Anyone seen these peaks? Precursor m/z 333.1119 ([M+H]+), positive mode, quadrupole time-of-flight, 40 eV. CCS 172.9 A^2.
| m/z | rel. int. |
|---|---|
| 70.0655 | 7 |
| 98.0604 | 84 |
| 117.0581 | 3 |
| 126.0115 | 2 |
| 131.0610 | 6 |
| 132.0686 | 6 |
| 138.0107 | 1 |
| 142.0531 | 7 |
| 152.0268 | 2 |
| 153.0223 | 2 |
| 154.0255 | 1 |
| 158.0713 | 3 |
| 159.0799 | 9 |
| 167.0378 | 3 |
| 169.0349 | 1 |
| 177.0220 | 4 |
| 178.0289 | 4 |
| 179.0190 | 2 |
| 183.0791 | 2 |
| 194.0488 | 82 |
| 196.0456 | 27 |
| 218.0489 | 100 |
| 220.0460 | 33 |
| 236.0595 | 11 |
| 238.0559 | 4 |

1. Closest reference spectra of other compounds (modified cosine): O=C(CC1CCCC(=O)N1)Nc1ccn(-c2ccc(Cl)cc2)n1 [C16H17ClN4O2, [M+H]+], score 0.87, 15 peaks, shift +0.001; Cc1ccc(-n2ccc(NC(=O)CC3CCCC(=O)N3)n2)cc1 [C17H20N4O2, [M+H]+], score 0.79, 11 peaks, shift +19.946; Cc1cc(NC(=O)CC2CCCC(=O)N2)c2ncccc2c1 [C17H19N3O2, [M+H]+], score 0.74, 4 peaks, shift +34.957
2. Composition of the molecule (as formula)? C16H17ClN4O2
3. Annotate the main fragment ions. 236.0595 C11H11ClN3O+; 218.0489 C11H9ClN3+; 194.0488 C9H9ClN3+; 98.0604 C5H8NO+; 70.0655 C4H8N+
4. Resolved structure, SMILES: O=C(CC1CCCC(=O)N1)Nc1ccn(-c2ccccc2Cl)n1
